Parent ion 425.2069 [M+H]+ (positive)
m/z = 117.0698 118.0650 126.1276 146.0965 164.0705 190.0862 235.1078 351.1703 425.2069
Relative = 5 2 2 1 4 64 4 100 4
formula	C24H28N2O5
rdbe	12
name	benazepril
smiles	CCOC(=O)C(CCc1ccccc1)NC1CCc2ccccc2N(CC(=O)O)C1=O
instrument	Orbitrap ID-X
collision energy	NCE 30%
